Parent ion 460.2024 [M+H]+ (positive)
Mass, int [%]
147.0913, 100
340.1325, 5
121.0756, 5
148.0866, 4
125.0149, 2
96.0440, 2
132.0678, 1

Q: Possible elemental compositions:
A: C14H28ClF6N7O (+0.7 ppm), C13H30ClN9O7 (-1.2 ppm), C25H26ClN7 (+2.8 ppm), C14H31ClF5N7S (-4.2 ppm); 88 CHNOPSFCl formulas within 5 ppm
Q: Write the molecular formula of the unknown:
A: C25H26ClN7
Q: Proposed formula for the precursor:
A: C25H27ClN7+
Q: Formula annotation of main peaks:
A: 340.1325 C18H19ClN5+, 147.0913 C9H11N2+, 121.0756 C7H9N2+
Q: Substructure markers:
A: 125.0149 = chlorobenzyl
Q: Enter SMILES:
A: Clc1ccc(Cc2nc3nc4c(c(N5CCN(c6ccccn6)CC5)n3n2)CCCC4)cc1
Q: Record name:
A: 1-{2-[(4-CHLOROPHENYL)METHYL]-5H,6H,7H,8H-[1,2,4]TRIAZOLO[3,2-B]QUINAZOLIN-9-YL}-4-(PYRIDIN-2-YL)PIPERAZINE
Q: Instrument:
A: Orbitrap ID-X
Q: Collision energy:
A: 45% (normalized)
